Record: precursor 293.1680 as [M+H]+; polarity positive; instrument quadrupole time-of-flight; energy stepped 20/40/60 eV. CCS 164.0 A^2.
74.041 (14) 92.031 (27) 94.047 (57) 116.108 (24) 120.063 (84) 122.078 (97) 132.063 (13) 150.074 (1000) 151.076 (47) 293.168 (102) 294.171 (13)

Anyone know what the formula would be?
C13H22F2N2O3
Assign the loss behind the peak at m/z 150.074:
C7H13NO2
What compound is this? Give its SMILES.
C1CN(CC(F)F)C(C(=O)NCC2CCCCO2)CO1
